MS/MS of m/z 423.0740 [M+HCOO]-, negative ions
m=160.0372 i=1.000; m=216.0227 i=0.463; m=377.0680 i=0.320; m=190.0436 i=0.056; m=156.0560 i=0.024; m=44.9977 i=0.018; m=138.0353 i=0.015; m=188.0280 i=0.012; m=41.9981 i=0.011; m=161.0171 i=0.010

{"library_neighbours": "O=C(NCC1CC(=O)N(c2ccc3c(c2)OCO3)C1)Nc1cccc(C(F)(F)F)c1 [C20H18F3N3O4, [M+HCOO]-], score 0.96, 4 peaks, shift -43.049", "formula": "C17H13F3N4OS", "smiles": "O=C(NCc1nccnc1-c1ccsc1)Nc1ccc(C(F)(F)F)cc1", "instrument": "Orbitrap ID-X", "collision_energy": "stepped or merged NCE 15/20/60"}
